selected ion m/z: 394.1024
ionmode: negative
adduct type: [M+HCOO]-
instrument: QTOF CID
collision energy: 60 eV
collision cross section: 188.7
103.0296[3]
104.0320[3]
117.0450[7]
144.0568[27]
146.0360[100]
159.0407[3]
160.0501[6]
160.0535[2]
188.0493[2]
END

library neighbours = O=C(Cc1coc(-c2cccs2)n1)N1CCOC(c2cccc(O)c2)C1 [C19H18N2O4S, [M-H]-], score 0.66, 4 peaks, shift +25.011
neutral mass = 349.1038
formula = C17H14F3N3O2
fragments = 160.0501 C8H6N3O-, 146.0360 C7H4N3O-, 144.0568 C8H6N3-
smiles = O=c1c2ccncc2ncn1CC(O)Cc1ccc(C(F)(F)F)cc1
